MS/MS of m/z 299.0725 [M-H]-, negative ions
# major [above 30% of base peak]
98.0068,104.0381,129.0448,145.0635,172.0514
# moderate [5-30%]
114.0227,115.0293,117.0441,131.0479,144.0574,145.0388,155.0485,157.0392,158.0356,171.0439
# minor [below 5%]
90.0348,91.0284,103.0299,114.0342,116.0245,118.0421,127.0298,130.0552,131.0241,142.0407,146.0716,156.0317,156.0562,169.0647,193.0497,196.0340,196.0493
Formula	C13H12N6OS
Rdbe	11
Smiles	Cc1ncc(C(=O)Nc2cccc(-n3nnnc3C)c2)s1
Instrument	Bruker timsTOF Pro 2
Collision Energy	60 eV
Ccs	170.4
